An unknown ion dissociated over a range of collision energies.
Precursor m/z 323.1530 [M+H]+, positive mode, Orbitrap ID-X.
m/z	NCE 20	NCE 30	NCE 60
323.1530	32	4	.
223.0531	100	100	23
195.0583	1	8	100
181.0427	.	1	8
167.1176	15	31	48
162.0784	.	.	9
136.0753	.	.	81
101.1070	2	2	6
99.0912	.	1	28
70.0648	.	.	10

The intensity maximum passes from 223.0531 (C10H11N2O2S+) at low energy to 195.0583 (C9H11N2OS+) at high energy.
Fragments: 223.0531 C10H11N2O2S+, 195.0583 C9H11N2OS+, 167.1176 C9H15N2O+, 136.0753 C8H10NO+, 99.0912 C5H11N2+, 70.0648 C4H8N+
Formula: C15H22N4O2S
Smiles: Cc1nc2n(c(=O)c1C)C(CC(=O)N1CCN(C)CC1)CS2
